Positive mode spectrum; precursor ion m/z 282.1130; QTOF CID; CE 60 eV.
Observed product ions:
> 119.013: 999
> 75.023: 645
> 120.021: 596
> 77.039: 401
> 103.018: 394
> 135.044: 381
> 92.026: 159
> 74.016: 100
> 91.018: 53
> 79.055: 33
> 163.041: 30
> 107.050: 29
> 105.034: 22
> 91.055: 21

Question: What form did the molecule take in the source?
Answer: [M+H-CH3OH]+
Question: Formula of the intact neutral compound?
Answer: C18H19NO4
Question: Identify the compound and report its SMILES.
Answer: COC(=O)c1cccc(C(=O)Nc2cccc(C(C)OC)c2)c1
Question: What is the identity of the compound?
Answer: methyl 3-{[3-(1-methoxyethyl)phenyl]carbamoyl}benzoate
